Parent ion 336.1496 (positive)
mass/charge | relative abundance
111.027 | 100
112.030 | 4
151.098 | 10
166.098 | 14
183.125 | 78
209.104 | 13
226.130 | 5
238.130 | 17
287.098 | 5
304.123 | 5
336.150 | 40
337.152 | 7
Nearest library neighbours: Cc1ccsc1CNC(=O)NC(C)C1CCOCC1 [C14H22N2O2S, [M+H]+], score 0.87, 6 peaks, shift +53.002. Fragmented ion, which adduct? [M+H]+. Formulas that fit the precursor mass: C15H21N5O2S (+2.2 ppm), C12H25ClF3N3S (+4.0 ppm), C12H20ClF2N7 (-4.0 ppm); 48 CHNOPSFCl formulas within 10 ppm. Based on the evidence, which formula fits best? C15H21N5O2S. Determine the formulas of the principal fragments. 304.123 C14H18N5OS+, 287.098 C14H15N4OS+, 238.130 C10H16N5O2+, 209.104 C9H13N4O2+, 183.125 C8H15N4O+, 166.098 C8H12N3O+, 151.098 C7H11N4+, 111.027 C6H7S+. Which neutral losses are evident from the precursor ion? CH4O (methanol) to 304.123. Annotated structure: n12nc(COC)nc1C(NC(=O)NCc1sccc1C)CCC2. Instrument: Bruker timsTOF Pro 2. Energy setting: 20 eV. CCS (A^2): 177.2.
